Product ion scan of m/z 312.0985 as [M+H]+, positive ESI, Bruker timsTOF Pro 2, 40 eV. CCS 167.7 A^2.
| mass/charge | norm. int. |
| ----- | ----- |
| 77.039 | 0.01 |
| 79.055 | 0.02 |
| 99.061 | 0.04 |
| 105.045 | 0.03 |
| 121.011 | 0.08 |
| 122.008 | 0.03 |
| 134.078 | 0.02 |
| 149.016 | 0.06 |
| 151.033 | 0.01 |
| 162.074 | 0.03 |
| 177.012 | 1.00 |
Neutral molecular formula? C14H15F2N3OS. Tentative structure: CC1CCC(F)(F)CN1C(=O)c1ccc(-c2cc[nH]n2)s1.
